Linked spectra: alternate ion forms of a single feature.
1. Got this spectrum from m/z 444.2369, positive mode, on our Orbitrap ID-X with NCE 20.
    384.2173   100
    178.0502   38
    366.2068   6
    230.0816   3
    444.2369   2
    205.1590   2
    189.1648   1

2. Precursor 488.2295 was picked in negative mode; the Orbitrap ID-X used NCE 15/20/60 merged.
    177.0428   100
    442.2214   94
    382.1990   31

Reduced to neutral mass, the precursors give 443.2296 from 444.2369 as [M+H]+; 443.2313 from 488.2295 as [M+HCOO]-.
formula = C25H33NO6
fragments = from the [M+HCOO]- precursor, 442.2214 C25H32NO6-; 177.0428 C9H7NO3-
class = Isoindoles and derivatives / Isoindoles
name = Stachyin A
smiles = CC(=O)OC1CC2(C)C(CCC(C)C23Cc2c(O)cc4c(c2O3)CNC4=O)C(C)(C)C1O
